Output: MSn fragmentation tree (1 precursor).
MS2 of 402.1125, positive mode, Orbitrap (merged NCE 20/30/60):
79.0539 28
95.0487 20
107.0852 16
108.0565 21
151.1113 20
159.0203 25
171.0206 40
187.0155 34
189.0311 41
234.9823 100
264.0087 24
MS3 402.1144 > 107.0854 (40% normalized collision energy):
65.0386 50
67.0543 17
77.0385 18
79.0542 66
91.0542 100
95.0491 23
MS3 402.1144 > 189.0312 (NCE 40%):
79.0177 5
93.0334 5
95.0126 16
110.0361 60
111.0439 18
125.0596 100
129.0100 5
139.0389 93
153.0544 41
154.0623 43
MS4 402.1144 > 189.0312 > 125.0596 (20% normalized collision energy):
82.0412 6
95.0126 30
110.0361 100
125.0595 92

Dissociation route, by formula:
C18H25ClNO5S+ -(C10H14ClNO5S)-> C8H11+
1. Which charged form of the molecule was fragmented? [M+H]+
2. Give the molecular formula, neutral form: C18H24ClNO5S
3. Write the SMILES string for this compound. COc1cc(Cl)c(S(=O)(=O)N2CC3(CCOCC3)C2C2CC2)cc1OC
